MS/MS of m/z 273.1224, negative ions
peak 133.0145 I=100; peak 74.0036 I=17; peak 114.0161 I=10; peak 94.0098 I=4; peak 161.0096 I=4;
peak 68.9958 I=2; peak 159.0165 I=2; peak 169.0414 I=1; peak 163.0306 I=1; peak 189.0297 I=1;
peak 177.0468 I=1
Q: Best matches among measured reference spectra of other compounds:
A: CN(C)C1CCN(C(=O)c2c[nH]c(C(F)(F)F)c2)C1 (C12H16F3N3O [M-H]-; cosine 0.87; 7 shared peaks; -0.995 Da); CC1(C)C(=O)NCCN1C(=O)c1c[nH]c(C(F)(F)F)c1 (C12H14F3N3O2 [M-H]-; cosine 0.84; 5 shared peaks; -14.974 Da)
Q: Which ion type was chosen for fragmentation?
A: [M-H]-
Q: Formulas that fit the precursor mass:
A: C13H17F3N2O (+1.4 ppm), C11H22N4S2 (+4.0 ppm), C16H16F2N2 (+5.6 ppm), C15H18N2O3 (-7.5 ppm); 19 CHNOPSFCl formulas within 10 ppm
Q: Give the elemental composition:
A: C13H17F3N2O
Q: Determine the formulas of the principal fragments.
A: 133.0145 C5H2F3N-, 114.0161 C5H2F2N-, 74.0036 C5N-
Q: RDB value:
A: 5
Q: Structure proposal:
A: CC1CCCCN(C(=O)c2c[nH]c(C(F)(F)F)c2)C1
Q: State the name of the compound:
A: 3-methyl-1-[5-(trifluoromethyl)-1H-pyrrole-3-carbonyl]azepane
Q: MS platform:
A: Bruker timsTOF Pro 2
Q: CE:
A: 60 eV
Q: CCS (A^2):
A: 161.6
